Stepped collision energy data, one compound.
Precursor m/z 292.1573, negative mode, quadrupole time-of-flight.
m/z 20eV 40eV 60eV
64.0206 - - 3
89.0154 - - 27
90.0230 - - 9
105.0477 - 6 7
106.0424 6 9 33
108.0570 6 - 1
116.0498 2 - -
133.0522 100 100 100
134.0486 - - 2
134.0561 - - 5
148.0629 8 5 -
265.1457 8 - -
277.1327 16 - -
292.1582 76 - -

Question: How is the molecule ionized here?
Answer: [M-H]-
Question: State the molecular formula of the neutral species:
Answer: C17H19N5
Question: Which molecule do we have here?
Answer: rac-N-[(1R,3S)-2,2-dimethyl-3-phenylcyclopropyl]-3-methyl-[1,2,4]triazolo[4,3-b]pyridazin-6-amine
Question: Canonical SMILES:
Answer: Cc1nnc2ccc(NC3C(c4ccccc4)C3(C)C)nn12
